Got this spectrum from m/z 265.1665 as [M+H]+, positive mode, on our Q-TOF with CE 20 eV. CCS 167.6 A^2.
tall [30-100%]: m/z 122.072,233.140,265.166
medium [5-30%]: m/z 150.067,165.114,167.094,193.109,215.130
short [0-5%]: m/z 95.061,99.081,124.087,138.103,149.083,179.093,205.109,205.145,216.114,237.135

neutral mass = 264.1586
formula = C13H20N4O2
fragments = 233.140 C12H17N4O+, 193.109 C9H13N4O+, 167.094 C7H11N4O+, 165.114 C8H13N4+, 122.072 C6H8N3+
smiles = CNc1nc(C)cc(C(=O)NC2CCC2COC)n1
